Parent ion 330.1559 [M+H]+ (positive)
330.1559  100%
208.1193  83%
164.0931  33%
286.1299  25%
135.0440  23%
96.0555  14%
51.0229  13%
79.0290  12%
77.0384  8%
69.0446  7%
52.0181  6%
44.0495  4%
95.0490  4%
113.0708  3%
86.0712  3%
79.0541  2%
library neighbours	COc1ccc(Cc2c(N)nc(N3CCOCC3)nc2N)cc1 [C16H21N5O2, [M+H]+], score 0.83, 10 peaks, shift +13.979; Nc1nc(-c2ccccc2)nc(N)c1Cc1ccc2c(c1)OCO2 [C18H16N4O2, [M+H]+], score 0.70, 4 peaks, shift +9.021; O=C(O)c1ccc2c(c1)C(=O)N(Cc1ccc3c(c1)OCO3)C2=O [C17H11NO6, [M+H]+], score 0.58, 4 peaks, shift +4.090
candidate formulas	C16H19N5O3 (-0.5 ppm), C15H27Cl2F2N (-0.7 ppm), C9H25ClN7O2P (-2.9 ppm), C11H28ClN5S2 (+3.5 ppm); 20 CHNOPSFCl formulas within 5 ppm
formula	C16H19N5O3
rdbe	10
smiles	C(c1ccc2c(c1)OCO2)c1c(N)nc(N2CCOCC2)nc1N
instrument	Orbitrap ID-X, MSn scans merged into one pseudo-MS2
collision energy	stepped or merged NCE 20/40/45/60
